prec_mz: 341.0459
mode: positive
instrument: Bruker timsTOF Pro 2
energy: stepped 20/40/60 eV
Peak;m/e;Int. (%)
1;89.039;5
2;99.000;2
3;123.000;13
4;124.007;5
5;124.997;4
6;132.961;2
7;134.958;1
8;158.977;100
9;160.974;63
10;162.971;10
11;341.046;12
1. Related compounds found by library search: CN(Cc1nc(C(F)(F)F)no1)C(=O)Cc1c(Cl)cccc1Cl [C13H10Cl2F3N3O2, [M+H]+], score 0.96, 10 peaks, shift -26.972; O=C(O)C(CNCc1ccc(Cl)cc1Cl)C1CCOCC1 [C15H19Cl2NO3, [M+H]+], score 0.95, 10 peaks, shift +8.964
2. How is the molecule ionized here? [M+H]+
3. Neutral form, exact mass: 340.0381
4. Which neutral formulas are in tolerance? C15H14Cl2N2O3 (+1.4 ppm), C11H15ClF2N4S2 (-2.5 ppm), C11H18Cl2F3O2P (+3.7 ppm), C8H16ClF3N4OS2 (-5.9 ppm), C15H13FO6S (-9.0 ppm); 139 CHNOPSFCl formulas within 10 ppm
5. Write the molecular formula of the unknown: C15H14Cl2N2O3
6. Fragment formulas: 158.977 C7H5Cl2+, 124.007 C7H5Cl+, 123.000 C7H4Cl+, 89.039 C7H5+
7. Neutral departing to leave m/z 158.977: C8H10N2O3
8. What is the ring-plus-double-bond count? 9
9. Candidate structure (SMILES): COCC(=O)Nc1ccc(=O)n(Cc2ccc(Cl)c(Cl)c2)c1
